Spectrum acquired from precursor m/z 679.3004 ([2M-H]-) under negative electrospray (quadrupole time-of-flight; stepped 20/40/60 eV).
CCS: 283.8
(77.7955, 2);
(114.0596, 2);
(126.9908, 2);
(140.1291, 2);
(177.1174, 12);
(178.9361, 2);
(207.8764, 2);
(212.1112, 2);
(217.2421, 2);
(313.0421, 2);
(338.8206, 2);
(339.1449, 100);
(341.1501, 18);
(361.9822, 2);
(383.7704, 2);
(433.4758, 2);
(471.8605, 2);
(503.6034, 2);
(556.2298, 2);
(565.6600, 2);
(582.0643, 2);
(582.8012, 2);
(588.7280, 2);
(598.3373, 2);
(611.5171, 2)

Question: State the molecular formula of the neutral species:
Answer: C18H20N4O3
Question: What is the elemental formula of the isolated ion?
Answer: C36H39N8O6-
Question: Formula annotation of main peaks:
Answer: 339.1449 C18H19N4O3-
Question: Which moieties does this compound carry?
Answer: carboxylic acid; amide; benzene ring; piperazine
Question: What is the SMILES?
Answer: c1cc(C(=O)O)ccc1CC(=O)N1CCN(c2nccnc2C)CC1
Question: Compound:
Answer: 4-{2-[4-(3-methylpyrazin-2-yl)piperazin-1-yl]-2-oxoethyl}benzoic acid
